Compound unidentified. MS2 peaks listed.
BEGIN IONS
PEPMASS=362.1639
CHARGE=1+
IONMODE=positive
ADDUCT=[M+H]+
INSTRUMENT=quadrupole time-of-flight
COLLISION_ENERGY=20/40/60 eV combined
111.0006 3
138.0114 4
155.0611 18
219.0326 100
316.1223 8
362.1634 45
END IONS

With [M+H]+ as the ion type, we get M = 362.1639 - 1.0073 = 361.1566.
Formula: C19H24ClN3O2, +2.5 ppm, RDBE 9 (one of 68 candidates at 10 ppm).
The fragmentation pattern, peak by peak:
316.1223 C17H19ClN3O+, loss of ethanol (C2H6O)
219.0326 C11H8ClN2O+, loss of C8H17NO
155.0611 C10H7N2+, loss of C9H18ClNO2
111.0006 C6H4Cl+, loss of C13H21N3O2
Which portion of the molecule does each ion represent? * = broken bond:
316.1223 *CC1CCCN(C(=O)c2nn(-c3ccccc3Cl)cc2C)C1
219.0326 *C(=O)c1nn(-c2ccccc2Cl)cc1C
155.0611 *c1ccccc1-n1cc(C)c(*)n1
111.0006 *c1ccccc1Cl
Compound: 1-[1-(2-chlorophenyl)-4-methyl-1H-pyrazole-3-carbonyl]-3-(ethoxymethyl)piperidine. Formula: C19H24ClN3O2. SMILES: C1CCC(COCC)CN1C(=O)c1nn(-c2ccccc2Cl)cc1C.
Closely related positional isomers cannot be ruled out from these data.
